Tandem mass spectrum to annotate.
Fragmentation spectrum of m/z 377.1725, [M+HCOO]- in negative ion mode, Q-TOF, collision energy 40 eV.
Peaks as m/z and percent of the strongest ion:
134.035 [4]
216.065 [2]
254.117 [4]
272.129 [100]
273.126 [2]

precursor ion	C19H25N2O6-
fragments	272.129 C16H18NO3-, 254.117 C16H16NO2-
formula	C18H24N2O4
rdbe	8
smiles	O=C(c1ccc(OC2CCC2)cc1)N1CCCC(O)(CC(N)=O)C1
